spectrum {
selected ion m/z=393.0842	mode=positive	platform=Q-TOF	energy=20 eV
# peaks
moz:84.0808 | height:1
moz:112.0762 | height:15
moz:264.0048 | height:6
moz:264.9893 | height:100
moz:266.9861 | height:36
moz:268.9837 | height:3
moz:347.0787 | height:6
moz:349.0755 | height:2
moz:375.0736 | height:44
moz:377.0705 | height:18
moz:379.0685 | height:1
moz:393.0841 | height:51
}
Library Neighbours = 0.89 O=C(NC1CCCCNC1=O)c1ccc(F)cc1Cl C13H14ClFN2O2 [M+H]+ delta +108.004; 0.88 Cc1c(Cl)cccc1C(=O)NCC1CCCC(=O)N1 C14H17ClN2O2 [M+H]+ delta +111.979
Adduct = [M+H]+
Candidate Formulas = C11H20Cl2F2N6OS (+1.2 ppm), C19H18ClFN2O2S (+2.0 ppm), C12H17F4N2O6P (+2.3 ppm), C12H17FN6O4S2 (+8.3 ppm); 204 CHNOPSFCl formulas within 10 ppm
Formula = C19H18ClFN2O2S
Precursor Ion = C19H19ClFN2O2S+
Fragments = 375.0736 C19H17ClFN2OS+; 347.0787 C18H17ClFN2S+; 264.9893 C13H7ClFOS+; 264.0048 C13H8ClFNS+; 112.0762 C6H10NO+
Smiles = CC1CCNC(=O)C1NC(=O)c1c(F)cccc1Sc1ccc(Cl)cc1
